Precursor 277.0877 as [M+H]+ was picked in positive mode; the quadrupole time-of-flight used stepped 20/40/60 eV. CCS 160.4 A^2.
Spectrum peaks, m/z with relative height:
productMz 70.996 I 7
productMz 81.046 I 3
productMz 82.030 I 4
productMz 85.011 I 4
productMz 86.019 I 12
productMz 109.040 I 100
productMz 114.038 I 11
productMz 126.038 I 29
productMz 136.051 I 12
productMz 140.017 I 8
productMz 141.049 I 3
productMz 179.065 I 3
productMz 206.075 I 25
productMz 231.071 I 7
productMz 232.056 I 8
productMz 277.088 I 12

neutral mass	276.0793
precursor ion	C11H13N6OS+
fragments	126.038 C6H8NS+, 114.038 C5H8NS+
formula	C11H12N6OS
rdbe	9
groups	pyrazole; thiazole
smiles	Cc1nc(Cn2nnc3c(cnn3C)c2=O)sc1C
name	3-[(4,5-dimethyl-1,3-thiazol-2-yl)methyl]-7-methyl-3H,4H,7H-pyrazolo[3,4-d][1,2,3]triazin-4-one
